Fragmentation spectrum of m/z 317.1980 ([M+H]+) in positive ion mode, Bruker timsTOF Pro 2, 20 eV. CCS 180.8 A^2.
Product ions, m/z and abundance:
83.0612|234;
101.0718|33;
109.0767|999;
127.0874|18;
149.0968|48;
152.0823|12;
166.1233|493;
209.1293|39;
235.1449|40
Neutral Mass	316.1899
Precursor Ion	C17H25N4O2+
Fragments	166.1233 C10H16NO+, 109.0767 C6H9N2+, 83.0612 C4H7N2+
Formula	C17H24N4O2
Rdbe	8
Groups	urea; benzene ring; pyrazole
Smiles	Cc1ccc(OCC(C)NC(=O)NC(C)c2cnn(C)c2)cc1
